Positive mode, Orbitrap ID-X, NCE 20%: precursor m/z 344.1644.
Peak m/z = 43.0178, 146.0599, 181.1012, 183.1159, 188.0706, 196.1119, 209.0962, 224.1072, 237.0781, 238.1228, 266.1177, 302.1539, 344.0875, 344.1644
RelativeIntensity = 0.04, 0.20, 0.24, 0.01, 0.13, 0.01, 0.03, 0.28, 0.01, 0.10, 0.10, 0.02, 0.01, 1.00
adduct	[M+H]+
formula	C23H21NO2
smiles	CC(=O)c1cccc(NC(=O)C(C)(c2ccccc2)c2ccccc2)c1
name	N-(3-acetylphenyl)-2,2-diphenylpropanamide
